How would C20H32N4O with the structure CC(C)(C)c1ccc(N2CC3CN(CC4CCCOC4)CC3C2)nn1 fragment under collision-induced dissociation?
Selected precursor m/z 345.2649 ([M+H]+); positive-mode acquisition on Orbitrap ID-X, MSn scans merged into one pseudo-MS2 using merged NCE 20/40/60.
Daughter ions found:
345.2644:1.00 [C20H33N4O+]; 247.1919:0.02 [C14H23N4+]; 218.1653:0.02 [C13H20N3+]; 180.1494:0.17 [C10H18N3+]; 165.1259:0.06 [C9H15N3+]; 164.1181:0.13 [C9H14N3+]; 160.0390:0.02; 137.1071:0.27 [C8H13N2+]; 122.0836:0.06 [C7H10N2+]; 108.0805:0.05 [C7H10N+]; 107.0602:0.05 [C6H7N2+]; 96.0805:0.05 [C6H10N+]; 58.0649:0.19 [C3H8N+]; 57.0698:0.04 [C4H9+]; 44.0493:0.04 [C2H6N+]
